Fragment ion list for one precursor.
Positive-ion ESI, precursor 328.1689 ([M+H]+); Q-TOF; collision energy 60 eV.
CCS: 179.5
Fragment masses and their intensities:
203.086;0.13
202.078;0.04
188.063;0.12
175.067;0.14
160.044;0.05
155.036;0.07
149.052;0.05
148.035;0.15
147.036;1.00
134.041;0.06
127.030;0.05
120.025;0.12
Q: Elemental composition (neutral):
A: C16H18FN7
Q: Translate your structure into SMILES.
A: N#Cc1ccc(N2CCN(Cc3nnnn3C3CC3)CC2)c(F)c1
